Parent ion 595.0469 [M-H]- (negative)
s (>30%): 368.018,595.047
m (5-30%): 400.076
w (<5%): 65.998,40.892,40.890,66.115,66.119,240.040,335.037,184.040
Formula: C23H13F9N4O3S
Rdbe: 15
Class: Cinnamic acid amides
Smiles: FC(F)(F)c1cc(C(F)(F)F)ccc1COc1ccc(C=C(C#N)C(=O)Nc2nnc(C(F)(F)F)s2)cc1OC
Instrument: Orbitrap ID-X
Collision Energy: NCE 20
